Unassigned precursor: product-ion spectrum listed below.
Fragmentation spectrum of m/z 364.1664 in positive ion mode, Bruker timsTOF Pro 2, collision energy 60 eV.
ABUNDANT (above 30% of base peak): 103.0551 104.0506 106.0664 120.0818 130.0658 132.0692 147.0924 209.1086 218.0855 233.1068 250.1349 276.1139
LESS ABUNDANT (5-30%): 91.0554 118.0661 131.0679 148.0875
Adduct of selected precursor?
[M+H]+
Formula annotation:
C21H21N3O3
What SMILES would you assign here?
Cc1ccccc1-n1nc(-c2ccccc2)cc1NC(=O)C1COCCO1
